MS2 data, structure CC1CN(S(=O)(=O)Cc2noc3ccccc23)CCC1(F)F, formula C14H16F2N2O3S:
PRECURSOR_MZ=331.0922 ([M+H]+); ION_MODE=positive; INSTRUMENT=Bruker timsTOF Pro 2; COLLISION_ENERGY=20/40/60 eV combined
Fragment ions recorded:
Peak|m/z|Int.|assignment
1|331.0935|234|C14H17F2N2O3S+
2|311.0871|127|C14H16FN2O3S+
3|291.0808|273|C14H15N2O3S+
4|225.0334|354|C9H9N2O3S+
5|213.0339|77|
6|182.0454|136|C6H10F2NOS+
7|161.0718|33|
8|148.0942|98|
9|134.0783|68|C6H10F2N+
10|132.0453|999|
11|130.0408|46|
12|105.0346|82|
13|104.0506|237|
14|102.0350|176|
15|99.0614|117|C6H8F+
16|77.0400|380|
